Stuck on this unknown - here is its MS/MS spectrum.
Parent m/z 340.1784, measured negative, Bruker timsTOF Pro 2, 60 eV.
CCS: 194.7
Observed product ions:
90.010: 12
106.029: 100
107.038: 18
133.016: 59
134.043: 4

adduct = [M-H]-
precursor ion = C18H22N5O2-
formula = C18H23N5O2
rdbe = 10
groups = alcohol, nitrile, urea, benzene ring, pyrazole
smiles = Cc1ccc(CN(CCO)C(=O)Nc2nn(C(C)C)cc2C#N)cc1
